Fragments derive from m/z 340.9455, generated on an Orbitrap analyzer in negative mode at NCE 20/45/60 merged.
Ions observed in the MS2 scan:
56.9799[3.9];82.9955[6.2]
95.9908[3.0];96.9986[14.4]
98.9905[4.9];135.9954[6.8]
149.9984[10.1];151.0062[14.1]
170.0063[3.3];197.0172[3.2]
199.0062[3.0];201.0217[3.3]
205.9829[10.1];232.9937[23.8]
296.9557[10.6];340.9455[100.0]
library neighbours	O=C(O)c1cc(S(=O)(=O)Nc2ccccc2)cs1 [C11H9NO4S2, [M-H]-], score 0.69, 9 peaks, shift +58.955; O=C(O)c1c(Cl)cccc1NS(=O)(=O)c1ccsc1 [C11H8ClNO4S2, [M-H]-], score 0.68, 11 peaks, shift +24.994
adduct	[M-H]-
formula	C12H7ClN2O4S2
fragments	296.9557 C11H6ClN2O2S2-; 151.0062 C7H4ClN2-; 149.9984 C7H3ClN2-
rdbe	10
groups	carboxylic acid, aniline nitrogen, nitrile, sulfonamide, benzene ring, thiophene, aryl chloride
smiles	N#Cc1cc(NS(=O)(=O)c2ccc(C(=O)O)s2)ccc1Cl
